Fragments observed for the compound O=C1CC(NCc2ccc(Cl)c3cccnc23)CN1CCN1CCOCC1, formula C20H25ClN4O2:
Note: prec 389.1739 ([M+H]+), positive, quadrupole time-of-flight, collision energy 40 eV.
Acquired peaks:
110.061 100
176.027 98
197.129 17
82.066 10
141.058 5
127.087 4
114.092 3
CCS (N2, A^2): 188.1
